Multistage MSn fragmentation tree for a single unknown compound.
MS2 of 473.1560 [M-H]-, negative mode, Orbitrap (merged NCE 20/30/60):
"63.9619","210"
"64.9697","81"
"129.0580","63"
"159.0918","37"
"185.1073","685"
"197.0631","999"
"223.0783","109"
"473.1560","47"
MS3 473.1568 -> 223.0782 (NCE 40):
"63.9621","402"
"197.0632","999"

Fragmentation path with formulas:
C24H29N2O4S2- -(C12H14N2O2S)-> C12H15O2S-
FORMULA: C24H30N2O4S2
SMILES: CC(C)(C)c1ccc(S(=O)(=O)C2CS(=O)(=O)CC2NCCc2c[nH]c3ccccc23)cc1
